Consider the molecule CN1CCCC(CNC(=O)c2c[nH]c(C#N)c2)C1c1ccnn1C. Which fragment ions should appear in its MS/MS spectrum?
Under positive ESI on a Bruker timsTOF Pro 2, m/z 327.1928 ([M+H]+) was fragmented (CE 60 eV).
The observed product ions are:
strong (>30%): 95.061 [C5H7N2+] 110.097 [C7H12N+] 119.025 [C6H3N2O+]
medium (5-30%): 91.030 [C5H3N2+] 94.066 [C6H8N+] 133.076 [C8H9N2+] 149.108 [C9H13N2+] 161.108 [C10H13N2+]
CCS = 185.7
